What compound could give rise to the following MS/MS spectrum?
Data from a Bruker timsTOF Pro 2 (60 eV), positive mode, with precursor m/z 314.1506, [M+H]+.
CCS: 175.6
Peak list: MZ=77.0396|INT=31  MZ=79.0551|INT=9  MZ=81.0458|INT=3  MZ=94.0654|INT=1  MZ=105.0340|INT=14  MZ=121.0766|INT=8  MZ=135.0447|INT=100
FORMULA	C17H19N3O3
SMILES	CN(Cc1ccc2c(c1)OCO2)C(=O)C1CCc2cncn2C1
